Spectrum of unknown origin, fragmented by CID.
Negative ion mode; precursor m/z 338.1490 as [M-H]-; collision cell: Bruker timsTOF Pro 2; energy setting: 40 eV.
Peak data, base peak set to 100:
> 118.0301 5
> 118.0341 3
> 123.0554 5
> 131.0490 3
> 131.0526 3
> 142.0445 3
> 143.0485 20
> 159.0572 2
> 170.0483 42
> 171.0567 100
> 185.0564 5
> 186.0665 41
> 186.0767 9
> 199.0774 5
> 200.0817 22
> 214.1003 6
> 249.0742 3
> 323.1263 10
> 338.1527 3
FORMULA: C17H20F3N3O
SMILES: FC(F)(F)C1(CNCc2c[nH]nc2-c2ccc(OC)cc2)CCC1
